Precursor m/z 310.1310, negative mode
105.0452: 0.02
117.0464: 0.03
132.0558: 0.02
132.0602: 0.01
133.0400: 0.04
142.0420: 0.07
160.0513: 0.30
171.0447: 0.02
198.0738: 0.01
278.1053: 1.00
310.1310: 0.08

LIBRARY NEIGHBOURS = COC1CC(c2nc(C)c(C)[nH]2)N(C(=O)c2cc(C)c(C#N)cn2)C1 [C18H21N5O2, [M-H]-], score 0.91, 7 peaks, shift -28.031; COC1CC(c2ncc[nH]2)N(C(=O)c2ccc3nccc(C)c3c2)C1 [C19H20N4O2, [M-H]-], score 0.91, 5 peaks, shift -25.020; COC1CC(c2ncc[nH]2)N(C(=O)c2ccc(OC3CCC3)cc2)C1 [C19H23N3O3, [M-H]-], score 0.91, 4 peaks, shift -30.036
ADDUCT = [M-H]-
CANDIDATE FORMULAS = C16H17N5O2 (+0.2 ppm), C8H19ClFN9O (-0.8 ppm), C12H23ClFN3O3 (-9.4 ppm); 26 CHNOPSFCl formulas within 10 ppm
FORMULA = C16H17N5O2
FRAGMENTS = 278.1053 C15H12N5O-; 160.0513 C8H6N3O-; 142.0420 C8H4N3-; 133.0400 C7H5N2O-
NAME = 6-[(4R)-2-(1H-imidazol-2-yl)-4-methoxypyrrolidine-1-carbonyl]-2-methylpyridine-3-carbonitrile
SMILES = n1cc[nH]c1C1CC(OC)CN1C(=O)c1ccc(C#N)c(C)n1
INSTRUMENT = Bruker timsTOF Pro 2
COLLISION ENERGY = 20 eV
CCS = 171.8
